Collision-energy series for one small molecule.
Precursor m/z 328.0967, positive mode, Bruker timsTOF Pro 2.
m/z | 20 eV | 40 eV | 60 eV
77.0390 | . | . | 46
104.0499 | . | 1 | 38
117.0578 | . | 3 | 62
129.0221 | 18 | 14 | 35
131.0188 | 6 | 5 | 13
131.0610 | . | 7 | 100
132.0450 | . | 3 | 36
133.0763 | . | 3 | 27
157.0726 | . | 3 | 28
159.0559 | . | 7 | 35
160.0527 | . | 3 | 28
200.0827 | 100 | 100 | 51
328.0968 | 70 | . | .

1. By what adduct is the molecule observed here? [M+H]+
2. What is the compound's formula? C16H14ClN5O
3. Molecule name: 5-chloro-2-methyl-N-(3-methyl-1-phenyl-1H-pyrazol-5-yl)pyrimidine-4-carboxamide
4. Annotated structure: Cc1cc(NC(=O)c2nc(C)ncc2Cl)n(-c2ccccc2)n1
